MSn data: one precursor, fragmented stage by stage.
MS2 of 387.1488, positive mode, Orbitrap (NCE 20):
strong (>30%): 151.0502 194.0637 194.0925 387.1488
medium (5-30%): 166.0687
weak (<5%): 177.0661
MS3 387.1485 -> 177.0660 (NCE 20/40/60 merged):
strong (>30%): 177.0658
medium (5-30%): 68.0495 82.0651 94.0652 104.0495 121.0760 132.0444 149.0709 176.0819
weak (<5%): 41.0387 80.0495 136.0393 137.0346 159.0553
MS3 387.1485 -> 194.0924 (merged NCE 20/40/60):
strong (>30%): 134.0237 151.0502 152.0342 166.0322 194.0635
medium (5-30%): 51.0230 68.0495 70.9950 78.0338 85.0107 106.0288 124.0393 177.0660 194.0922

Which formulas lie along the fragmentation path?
C19H23N4O3S+ -(C10H14N2OS)-> C9H9N2O2+
C19H23N4O3S+ -(C10H11NOS)-> C9H12N3O2+
Question: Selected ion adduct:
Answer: [M+H]+
Question: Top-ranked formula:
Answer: C19H22N4O3S
Question: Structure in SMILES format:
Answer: Cc1nc(C2CCC2)sc1CC(=O)N1CC2CC1C2c1ocnc1C(N)=O
